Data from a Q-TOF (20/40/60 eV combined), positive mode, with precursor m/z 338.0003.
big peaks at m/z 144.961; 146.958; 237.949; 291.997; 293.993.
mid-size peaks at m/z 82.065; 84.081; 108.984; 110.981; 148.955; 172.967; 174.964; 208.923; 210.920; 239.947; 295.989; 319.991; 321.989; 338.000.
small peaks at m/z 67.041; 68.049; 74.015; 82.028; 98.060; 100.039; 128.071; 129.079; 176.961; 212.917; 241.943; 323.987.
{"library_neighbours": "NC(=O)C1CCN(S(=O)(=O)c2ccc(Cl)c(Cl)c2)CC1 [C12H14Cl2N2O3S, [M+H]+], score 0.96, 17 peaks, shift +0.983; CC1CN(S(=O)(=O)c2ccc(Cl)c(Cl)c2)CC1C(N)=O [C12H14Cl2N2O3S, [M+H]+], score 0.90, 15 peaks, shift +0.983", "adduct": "[M+H]+", "formula": "C12H13Cl2NO4S", "precursor_ion": "C12H14Cl2NO4S+", "neutral_losses": "CH2O2 (formic acid (or H2O + CO)) to 291.997", "diagnostic_ions": "84.081 = tetrahydropyridinium (piperidine type)", "groups": "carboxylic acid; sulfonamide; benzene ring; piperidine; aryl chloride", "smiles": "C1CN(S(=O)(=O)c2cc(Cl)cc(Cl)c2)CCC1C(=O)O", "name": "1-(3,5-dichlorobenzenesulfonyl)piperidine-4-carboxylic acid"}
